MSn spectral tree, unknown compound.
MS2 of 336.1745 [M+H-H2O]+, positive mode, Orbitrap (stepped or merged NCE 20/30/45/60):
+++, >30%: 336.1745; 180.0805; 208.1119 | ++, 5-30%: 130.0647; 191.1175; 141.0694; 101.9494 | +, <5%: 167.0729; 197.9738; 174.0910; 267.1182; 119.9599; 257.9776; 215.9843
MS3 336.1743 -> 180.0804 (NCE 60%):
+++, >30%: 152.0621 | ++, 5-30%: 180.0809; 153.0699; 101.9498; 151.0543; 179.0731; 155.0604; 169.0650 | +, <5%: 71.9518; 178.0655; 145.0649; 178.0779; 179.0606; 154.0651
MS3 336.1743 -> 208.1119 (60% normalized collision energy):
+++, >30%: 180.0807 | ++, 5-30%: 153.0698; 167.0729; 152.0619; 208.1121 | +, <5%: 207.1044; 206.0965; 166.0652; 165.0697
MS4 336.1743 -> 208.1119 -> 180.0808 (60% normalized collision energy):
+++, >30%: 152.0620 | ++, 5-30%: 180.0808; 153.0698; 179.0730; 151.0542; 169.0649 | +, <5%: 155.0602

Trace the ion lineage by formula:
C25H22N+ -(C12H12)-> C13H10N+
C25H22N+ -(C10H8)-> C15H14N+ -(C2H4)-> C13H10N+
1. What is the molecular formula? C25H23NO
2. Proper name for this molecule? (R)-DI-2-NAPHTHYLPROLINOL
3. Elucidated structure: c1(C(O)(c2ccc3ccccc3c2)C2CCCN2)ccc2ccccc2c1
